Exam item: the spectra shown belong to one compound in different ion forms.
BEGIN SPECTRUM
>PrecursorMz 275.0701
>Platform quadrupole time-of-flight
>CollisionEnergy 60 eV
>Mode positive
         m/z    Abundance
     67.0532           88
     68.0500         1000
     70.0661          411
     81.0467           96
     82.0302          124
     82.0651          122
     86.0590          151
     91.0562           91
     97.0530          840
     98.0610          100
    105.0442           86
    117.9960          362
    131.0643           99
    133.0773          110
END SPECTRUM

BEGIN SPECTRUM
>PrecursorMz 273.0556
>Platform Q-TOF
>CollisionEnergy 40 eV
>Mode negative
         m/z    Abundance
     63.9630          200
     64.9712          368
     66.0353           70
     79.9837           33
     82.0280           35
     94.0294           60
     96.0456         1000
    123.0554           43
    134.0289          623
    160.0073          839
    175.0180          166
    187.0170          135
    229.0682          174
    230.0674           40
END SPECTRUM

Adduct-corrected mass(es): 274.0628 from 275.0701 as [M+H]+; 274.0629 from 273.0556 as [M-H]-.
Which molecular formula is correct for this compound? C10H14N2O5S. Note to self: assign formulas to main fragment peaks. from the [M+H]+ precursor, 117.9960 C3H4NO2S+; 97.0530 C5H7NO+; 86.0590 C4H8NO+; 70.0661 C4H8N+; 68.0500 C4H6N+. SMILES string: OC(=O)C1CCN(S(=O)(=O)c2c(C)noc2C)C1. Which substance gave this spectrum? 1-[(3,5-dimethyl-1,2-oxazol-4-yl)sulfonyl]pyrrolidine-3-carboxylic acid.
